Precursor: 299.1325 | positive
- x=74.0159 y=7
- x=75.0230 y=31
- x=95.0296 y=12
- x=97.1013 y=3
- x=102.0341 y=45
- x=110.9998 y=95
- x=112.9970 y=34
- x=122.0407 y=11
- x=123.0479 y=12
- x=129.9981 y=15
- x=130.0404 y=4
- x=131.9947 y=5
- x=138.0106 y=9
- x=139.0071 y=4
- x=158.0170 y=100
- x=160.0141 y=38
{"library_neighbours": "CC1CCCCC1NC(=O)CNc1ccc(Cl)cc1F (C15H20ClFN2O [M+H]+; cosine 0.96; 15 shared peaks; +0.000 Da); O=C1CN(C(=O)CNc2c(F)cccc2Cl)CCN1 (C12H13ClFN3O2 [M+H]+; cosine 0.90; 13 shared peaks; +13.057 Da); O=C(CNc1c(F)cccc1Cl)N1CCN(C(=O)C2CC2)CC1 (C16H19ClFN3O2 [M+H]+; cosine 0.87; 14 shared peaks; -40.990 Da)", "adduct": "[M+H]+", "candidate_formulas": "C15H20ClFN2O (+1.4 ppm), C13H25ClFO2P (-4.2 ppm), C8H19FN6O3S (+9.7 ppm); 32 CHNOPSFCl formulas within 10 ppm", "formula": "C15H20ClFN2O", "smiles": "CC1CCC(NC(=O)CNc2ccc(Cl)cc2F)CC1", "instrument": "Bruker timsTOF Pro 2", "collision_energy": "60 eV", "ccs": "175.4"}
